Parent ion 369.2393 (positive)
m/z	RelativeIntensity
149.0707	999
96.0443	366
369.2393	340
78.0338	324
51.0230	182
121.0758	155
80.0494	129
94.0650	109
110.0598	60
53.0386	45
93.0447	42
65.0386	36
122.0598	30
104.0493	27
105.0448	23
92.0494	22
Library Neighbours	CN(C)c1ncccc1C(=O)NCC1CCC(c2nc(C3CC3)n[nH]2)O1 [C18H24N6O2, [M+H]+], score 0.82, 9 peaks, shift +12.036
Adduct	[M+H]+
Formula	C20H28N6O
Fragments	149.0707 C8H9N2O+; 121.0758 C7H9N2+; 96.0443 C5H6NO+; 93.0447 C5H5N2+; 80.0494 C5H6N+; 78.0338 C5H4N+; 53.0386 C4H5+; 51.0230 C4H3+
Smiles	c1(C)cc(N2CCN(C(=O)c3cccnc3N(C)C)CC2)nc(C(C)C)n1
Instrument	Orbitrap ID-X, MSn scans merged into one pseudo-MS2
Collision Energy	stepped or merged NCE 20/30/40/60
